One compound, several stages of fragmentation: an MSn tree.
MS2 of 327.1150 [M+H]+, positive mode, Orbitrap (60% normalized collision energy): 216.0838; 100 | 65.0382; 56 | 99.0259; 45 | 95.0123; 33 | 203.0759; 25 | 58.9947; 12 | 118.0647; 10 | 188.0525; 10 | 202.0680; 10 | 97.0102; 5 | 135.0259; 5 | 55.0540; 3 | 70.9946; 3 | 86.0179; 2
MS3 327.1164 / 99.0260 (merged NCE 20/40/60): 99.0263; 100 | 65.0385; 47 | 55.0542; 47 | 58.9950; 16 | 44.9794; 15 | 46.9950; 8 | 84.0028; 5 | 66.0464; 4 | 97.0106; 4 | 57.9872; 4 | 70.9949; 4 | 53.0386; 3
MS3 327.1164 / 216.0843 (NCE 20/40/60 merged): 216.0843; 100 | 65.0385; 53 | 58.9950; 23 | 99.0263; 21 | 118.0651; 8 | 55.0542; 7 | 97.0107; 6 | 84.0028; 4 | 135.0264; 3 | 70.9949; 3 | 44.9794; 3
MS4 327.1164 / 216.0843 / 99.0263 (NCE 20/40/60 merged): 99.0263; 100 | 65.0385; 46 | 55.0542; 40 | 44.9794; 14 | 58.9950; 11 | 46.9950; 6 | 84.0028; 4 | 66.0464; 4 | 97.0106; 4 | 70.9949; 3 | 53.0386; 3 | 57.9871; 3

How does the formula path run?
C18H19N2O2S+, minus C5H5NO2 gives C13H14NS+
1. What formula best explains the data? C18H18N2O2S
2. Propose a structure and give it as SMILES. Cc1cccc(-c2nc(C)c(CCNC(=O)c3ccco3)s2)c1
